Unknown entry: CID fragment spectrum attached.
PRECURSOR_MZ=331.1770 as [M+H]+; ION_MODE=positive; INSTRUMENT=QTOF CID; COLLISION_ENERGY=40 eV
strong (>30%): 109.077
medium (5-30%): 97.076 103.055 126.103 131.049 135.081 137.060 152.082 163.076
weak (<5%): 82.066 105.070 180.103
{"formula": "C17H22N4O3", "groups": "methoxy, urea, benzene ring, pyrazole", "smiles": "COc1cccc2c1OCC(NC(=O)NCCc1ccnn1C)C2"}
